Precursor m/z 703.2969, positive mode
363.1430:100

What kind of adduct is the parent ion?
[2M+Na]+
State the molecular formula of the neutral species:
C18H20N4O3
Instrument:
Bruker timsTOF Pro 2
Which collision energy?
40 eV
CCS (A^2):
252.1
